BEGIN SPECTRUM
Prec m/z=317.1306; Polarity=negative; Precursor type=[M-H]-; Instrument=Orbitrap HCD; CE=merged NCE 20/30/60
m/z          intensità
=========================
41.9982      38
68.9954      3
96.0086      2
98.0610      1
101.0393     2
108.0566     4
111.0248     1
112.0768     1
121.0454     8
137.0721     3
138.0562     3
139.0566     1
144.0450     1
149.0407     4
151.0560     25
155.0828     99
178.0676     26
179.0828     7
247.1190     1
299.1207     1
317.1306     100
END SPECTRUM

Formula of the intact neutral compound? C17H19FN2O3. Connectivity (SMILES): Cc1c(CNC(=O)C2CCN(C)C(=O)C2)oc2ccc(F)cc12. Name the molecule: N-[(5-fluoro-3-methyl-1-benzofuran-2-yl)methyl]-1-methyl-2-oxopiperidine-4-carboxamide.
